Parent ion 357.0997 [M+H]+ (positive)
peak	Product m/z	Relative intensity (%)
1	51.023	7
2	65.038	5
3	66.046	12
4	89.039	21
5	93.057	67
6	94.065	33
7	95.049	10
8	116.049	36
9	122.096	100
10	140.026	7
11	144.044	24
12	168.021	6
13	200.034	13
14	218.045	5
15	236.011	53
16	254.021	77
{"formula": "C19H17ClN2O3", "smiles": "c1(O)c(C(=O)N(CC)c2ccccc2)c(=O)n(C)c2cccc(Cl)c12", "name": "Laquinimod", "instrument": "Orbitrap ID-X, MSn scans merged into one pseudo-MS2", "collision_energy": "stepped or merged NCE 15/20/30/40/60"}
